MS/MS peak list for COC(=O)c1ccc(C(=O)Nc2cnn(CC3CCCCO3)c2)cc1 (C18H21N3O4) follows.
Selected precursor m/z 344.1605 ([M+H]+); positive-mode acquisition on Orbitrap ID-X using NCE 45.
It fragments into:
81.0697, 100 "C6H9+"; 163.0388, 60 "C9H7O3+"; 43.0178, 56 "C2H3O+"; 246.0874, 40 "C12H12N3O3+"; 79.0540, 27 "C6H7+"; 214.0613, 17 "C11H8N3O2+"; 99.0803, 14 "C6H11O+"; 344.1598, 13 "C18H22N3O4+"; 258.0873, 10 "C13H12N3O3+"; 55.0541, 9 "C4H7+"; 57.0334, 7 "C3H5O+"; 250.1000, 6; 173.1075, 4; 69.0697, 4 "C5H9+"; 53.0385, 4 "C4H5+"; 189.1021, 3; 230.0685, 3; 41.0386, 2 "C3H5+"
